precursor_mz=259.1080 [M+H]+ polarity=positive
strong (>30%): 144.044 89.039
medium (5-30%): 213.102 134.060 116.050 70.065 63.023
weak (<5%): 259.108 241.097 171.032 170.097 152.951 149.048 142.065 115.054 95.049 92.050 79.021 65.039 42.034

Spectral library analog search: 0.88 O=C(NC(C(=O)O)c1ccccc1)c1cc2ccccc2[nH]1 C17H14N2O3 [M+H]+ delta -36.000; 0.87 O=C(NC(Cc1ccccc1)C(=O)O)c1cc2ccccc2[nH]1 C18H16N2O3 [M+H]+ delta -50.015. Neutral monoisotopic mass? 258.1004. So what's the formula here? C14H14N2O3. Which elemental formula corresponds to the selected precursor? C14H15N2O3+. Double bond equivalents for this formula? 9. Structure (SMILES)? O=C(NC1(C(=O)O)CCC1)c1cc2ccccc2[nH]1. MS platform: Orbitrap ID-X, MSn scans merged into one pseudo-MS2. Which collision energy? NCE 15/20/40/60 merged.
